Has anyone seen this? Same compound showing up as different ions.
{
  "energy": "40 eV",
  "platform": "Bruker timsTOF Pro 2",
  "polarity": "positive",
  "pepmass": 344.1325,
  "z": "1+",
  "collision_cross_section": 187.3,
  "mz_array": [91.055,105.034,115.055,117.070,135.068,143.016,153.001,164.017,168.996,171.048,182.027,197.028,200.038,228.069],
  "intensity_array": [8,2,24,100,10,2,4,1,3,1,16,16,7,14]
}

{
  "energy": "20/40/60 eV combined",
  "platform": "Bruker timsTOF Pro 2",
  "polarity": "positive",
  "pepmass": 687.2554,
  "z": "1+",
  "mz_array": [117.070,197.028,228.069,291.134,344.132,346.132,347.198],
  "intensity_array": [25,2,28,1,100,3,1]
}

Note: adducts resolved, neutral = 343.1252 from 344.1325 as [M+H]+, 343.1241 from 687.2554 as [2M+H]+.
Formula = C19H21NO3S
Fragments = from the [M+H]+ precursor, 228.069 C10H14NO3S+, 197.028 C9H9O3S+, 182.027 C8H8NO2S+, 117.070 C9H9+, 115.055 C9H7+
Smiles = CCS(=O)(=O)c1cccc(C(=O)N(C)C2Cc3ccccc3C2)c1
Name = N-(2,3-dihydro-1H-inden-2-yl)-3-(ethanesulfonyl)-N-methylbenzamide
